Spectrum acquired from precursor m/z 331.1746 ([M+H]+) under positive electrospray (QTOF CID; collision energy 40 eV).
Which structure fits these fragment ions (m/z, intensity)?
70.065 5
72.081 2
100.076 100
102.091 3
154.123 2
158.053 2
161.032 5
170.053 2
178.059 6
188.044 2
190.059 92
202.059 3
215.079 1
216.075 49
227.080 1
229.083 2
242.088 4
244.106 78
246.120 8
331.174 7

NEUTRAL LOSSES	C4H9NO (morpholine) to 244.106
FORMULA	C15H21F3N4O
SMILES	Cc1cc(C(F)(F)F)nc(N2CCC(CN3CCOCC3)C2)n1
